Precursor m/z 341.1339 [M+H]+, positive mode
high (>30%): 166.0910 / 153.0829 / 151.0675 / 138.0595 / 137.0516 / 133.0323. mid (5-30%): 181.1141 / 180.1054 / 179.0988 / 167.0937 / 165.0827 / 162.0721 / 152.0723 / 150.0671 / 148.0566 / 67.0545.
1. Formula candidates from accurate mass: C16H21FN2O3S (+2.7 ppm), C16H21F5S (-5.3 ppm), C13H19F3N2O5 (+5.9 ppm), C15H29ClO2S2 (-9.2 ppm); 69 CHNOPSFCl formulas within 10 ppm
2. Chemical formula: C16H21FN2O3S
3. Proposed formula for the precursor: C16H22FN2O3S+
4. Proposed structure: CN1CCCN(C(=O)CC2CCS(=O)(=O)C2)c2cc(F)ccc21
5. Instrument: Bruker timsTOF Pro 2
6. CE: 60 eV
7. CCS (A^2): 170.7
